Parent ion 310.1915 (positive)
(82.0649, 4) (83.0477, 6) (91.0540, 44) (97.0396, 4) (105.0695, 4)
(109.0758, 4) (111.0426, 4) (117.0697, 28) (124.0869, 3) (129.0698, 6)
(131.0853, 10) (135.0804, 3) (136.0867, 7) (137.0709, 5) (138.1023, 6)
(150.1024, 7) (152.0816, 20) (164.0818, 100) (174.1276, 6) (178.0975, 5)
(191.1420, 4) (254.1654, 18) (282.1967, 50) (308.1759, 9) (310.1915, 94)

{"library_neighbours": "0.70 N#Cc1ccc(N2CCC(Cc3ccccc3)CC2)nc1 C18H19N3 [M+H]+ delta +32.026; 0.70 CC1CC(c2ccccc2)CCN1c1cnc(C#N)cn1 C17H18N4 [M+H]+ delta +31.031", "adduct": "[M+H]+", "candidate_formulas": "C19H23N3O (+0.4 ppm), C11H25ClFN7 (-0.6 ppm), C11H27N5O3S (+2.5 ppm), C16H24FN3O2 (-3.3 ppm), C14H23F4N3 (+4.6 ppm); 7 CHNOPSFCl formulas within 5 ppm", "formula": "C19H23N3O", "fragments": "282.1967 C18H24N3+, 254.1654 C16H20N3+, 164.0818 C8H10N3O+, 152.0816 C7H10N3O+, 136.0867 C7H10N3+, 131.0853 C10H11+, 117.0697 C9H9+, 91.0540 C7H7+", "neutral_losses": "CO (carbon monoxide) to 282.1967", "rdbe": "10", "groups": "benzene ring; piperidine", "smiles": "O=c1c(N2CCC(Cc3ccccc3)CC2)nccn1C1CC1", "name": "3-(4-benzylpiperidin-1-yl)-1-cyclopropyl-1,2-dihydropyrazin-2-one", "instrument": "Orbitrap ID-X", "collision_energy": "NCE 45"}
